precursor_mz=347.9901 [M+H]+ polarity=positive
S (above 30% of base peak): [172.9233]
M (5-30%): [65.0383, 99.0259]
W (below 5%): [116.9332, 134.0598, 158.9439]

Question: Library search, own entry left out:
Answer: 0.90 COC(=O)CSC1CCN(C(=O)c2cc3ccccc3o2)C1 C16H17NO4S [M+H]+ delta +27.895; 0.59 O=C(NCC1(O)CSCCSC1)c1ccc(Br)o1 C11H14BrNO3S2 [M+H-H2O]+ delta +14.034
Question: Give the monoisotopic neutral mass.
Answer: 346.9827
Question: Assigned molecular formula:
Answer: C12H14BrNO4S
Question: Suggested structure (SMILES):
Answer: COC(=O)CSC1CCN(C(=O)c2ccc(Br)o2)C1
Question: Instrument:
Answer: Orbitrap ID-X
Question: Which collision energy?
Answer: 60% (normalized)
